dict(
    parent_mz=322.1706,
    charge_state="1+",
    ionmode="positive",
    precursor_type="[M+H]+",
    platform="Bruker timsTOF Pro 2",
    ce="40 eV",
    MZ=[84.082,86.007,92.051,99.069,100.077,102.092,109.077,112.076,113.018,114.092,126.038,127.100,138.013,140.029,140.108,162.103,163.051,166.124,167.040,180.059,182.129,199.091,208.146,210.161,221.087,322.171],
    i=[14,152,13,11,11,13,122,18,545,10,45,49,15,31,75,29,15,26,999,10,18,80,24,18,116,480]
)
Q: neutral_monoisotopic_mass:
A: 321.1623
Q: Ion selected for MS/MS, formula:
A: C15H24N5OS+
Q: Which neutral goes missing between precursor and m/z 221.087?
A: C5H11NO
Q: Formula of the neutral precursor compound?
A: C15H23N5OS
Q: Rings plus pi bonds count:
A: 7
Q: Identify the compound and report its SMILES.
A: Cc1cn2nc(N3CCC(N4CCOC(C)C4)CC3)sc2n1
Q: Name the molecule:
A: 2-methyl-4-(1-{6-methylimidazo[2,1-b][1,3,4]thiadiazol-2-yl}piperidin-4-yl)morpholine
